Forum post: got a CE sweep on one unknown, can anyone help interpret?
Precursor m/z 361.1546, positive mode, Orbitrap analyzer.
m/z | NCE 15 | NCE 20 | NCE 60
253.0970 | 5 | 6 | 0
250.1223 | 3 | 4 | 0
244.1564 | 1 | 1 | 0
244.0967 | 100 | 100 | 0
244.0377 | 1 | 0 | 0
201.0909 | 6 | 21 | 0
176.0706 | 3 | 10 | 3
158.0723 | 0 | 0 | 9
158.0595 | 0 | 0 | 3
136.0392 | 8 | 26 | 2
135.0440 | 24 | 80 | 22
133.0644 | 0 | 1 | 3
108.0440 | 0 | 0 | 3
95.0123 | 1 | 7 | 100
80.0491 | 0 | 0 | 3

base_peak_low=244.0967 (C14H14NO3+); base_peak_high=95.0123 (C5H3O2+)
{"adduct": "[M+H]+", "fragments": "244.0967 C14H14NO3+; 176.0706 C10H10NO2+; 136.0392 C7H6NO2+; 95.0123 C5H3O2+", "formula": "C22H20N2O3", "smiles": "COc1ccc(C(CNC(=O)c2ccco2)c2c[nH]c3ccccc23)cc1"}
